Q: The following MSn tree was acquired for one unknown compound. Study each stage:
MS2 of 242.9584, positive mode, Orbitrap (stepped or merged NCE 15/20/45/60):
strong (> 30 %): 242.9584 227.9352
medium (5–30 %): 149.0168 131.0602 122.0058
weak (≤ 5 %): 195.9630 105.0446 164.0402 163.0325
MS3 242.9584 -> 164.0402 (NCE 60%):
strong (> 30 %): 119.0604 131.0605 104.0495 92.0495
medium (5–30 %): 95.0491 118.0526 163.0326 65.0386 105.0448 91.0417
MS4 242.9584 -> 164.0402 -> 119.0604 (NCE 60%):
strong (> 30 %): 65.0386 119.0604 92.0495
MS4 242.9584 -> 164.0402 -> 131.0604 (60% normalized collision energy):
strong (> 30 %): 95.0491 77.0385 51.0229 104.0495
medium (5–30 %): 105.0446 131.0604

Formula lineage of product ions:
C8H8BrN2S+ -(Br)-> C8H8N2S+ -(CHS)-> C7H7N2+
C8H8BrN2S+ -(Br)-> C8H8N2S+ -(HS)-> C8H7N2+
1. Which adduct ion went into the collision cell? [M+H]+
2. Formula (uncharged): C8H7BrN2S
3. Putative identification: 6-bromo-2-methylsulfanyl-1H-benzimidazole
4. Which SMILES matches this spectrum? [nH]1c(SC)nc2ccc(Br)cc12
